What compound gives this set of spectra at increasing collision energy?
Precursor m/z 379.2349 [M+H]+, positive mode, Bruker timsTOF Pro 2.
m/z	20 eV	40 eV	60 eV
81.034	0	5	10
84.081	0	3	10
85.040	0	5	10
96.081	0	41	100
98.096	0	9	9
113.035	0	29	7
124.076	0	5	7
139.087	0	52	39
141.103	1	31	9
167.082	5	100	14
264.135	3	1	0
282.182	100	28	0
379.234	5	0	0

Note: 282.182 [C14H24N3O3+] is the top peak at low CE, replaced by 96.081 [C6H10N+] once the energy is high.
Fragments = 282.182 C14H24N3O3+, 167.082 C8H11N2O2+, 141.103 C7H13N2O+, 139.087 C7H11N2O+, 113.035 C4H5N2O2+, 96.081 C6H10N+
Formula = C19H30N4O4
Smiles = c1(CNC(=O)NC(=O)CN2CCCC2CN2CC(C)OC(C)C2)ccco1
